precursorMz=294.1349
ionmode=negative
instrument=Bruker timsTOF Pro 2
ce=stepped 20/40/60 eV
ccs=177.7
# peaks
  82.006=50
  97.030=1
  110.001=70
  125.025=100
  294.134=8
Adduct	[M-H]-
Neutral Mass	295.1420
Candidate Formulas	C15H21NO5 (+0.7 ppm), C16H25NS2 (-2.3 ppm), C16H17N5O (-3.8 ppm); 19 CHNOPSFCl formulas within 10 ppm
Formula	C15H21NO5
Smiles	c1(OC)coc(C(=O)NCC2CC(C)OC(C)C2)cc1=O
Name	N-[(2,6-dimethyloxan-4-yl)methyl]-5-methoxy-4-oxo-4H-pyran-2-carboxamide
